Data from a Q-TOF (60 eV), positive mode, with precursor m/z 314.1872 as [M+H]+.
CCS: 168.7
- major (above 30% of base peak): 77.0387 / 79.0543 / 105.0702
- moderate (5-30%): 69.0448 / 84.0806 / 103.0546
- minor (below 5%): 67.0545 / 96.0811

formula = C18H23N3O2
smiles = O=C(COCCc1ccccc1)NC1CCCC1n1ccnc1
